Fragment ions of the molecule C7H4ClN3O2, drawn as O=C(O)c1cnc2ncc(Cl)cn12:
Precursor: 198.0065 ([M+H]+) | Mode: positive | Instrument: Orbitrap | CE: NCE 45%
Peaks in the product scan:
85.9791 (4)
119.0478 (5)
127.0057 (6)
131.0006 (51)
154.0166 (100)
179.9959 (4)
198.0064 (39)
